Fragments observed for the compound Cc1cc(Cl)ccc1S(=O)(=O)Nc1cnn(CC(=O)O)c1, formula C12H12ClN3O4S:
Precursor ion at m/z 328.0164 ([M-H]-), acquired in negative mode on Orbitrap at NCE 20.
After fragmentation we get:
w (0-5%) | 139.0315
m (5-30%) | 203.9885, 328.0161
s (30-100%) | 188.9776, 284.0259
